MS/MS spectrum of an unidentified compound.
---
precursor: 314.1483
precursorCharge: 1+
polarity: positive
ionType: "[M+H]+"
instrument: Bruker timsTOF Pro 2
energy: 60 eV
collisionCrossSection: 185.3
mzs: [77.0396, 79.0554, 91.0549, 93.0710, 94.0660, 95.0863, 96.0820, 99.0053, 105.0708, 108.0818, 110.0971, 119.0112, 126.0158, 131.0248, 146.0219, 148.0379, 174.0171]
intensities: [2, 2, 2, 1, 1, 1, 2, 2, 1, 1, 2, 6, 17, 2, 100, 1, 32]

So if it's [M+H]+, the molecule itself is 314.1483 - 1.0073 = 313.1410 Da.
Mass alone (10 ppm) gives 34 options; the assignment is C15H18F3N3O, error +2.6 ppm, RDBE 7.
Identify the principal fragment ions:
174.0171 C7H3F3NO+, loss of C8H16N2
146.0219 C6H3F3N+, loss of C9H16N2O
Structural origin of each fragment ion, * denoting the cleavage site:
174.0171 *C(=O)c1cnccc1C(F)(F)F
146.0219 *c1cnccc1C(F)(F)F
Correct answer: O=C(c1cnccc1C(F)(F)F)N1CCC2(CCCNC2)C1 with formula C15H18F3N3O
